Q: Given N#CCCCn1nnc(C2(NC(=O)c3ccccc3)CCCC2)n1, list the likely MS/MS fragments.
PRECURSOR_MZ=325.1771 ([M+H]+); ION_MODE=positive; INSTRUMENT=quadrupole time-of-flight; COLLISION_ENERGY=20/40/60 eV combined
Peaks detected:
{"MZ": [325.177, 204.125, 176.119, 174.103, 148.087, 137.082, 110.072, 105.034, 94.066, 81.071, 79.055, 77.039], "RelativeIntensity": [9, 100, 49, 4, 2, 7, 3, 63, 5, 12, 13, 31], "label": ["C17H21N6O+", "C10H14N5+", "", "", "C8H10N3+", "C6H9N4+", "", "C7H5O+", "C6H8N+", "", "C6H7+", "C6H5+"]}
CCS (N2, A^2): 174.7
